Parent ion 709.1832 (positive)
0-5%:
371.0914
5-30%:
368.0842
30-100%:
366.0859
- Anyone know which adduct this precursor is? [2M+Na]+
- Deduce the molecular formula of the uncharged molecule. C15H16F3N3OS
- Fragment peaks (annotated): 366.0859 C15H16F3N3NaOS+
- DBE: 8
- MS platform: Bruker timsTOF Pro 2
- Energy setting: 20/40/60 eV combined
- Collision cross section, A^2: 251.3
